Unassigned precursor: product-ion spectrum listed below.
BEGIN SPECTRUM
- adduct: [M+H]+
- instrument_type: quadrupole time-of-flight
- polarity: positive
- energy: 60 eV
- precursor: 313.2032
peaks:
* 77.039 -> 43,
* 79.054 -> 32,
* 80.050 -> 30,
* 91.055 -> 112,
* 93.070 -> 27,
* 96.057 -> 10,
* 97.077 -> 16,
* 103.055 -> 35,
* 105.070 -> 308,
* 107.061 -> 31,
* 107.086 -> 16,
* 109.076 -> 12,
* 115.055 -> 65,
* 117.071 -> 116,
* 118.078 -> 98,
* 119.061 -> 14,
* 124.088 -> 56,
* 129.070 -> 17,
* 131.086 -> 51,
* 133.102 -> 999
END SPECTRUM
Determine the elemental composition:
C18H24N4O
Resolved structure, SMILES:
c1(NC(=O)Cc2c(C)cc(C)cc2C)cn[nH]c1C1CCNC1
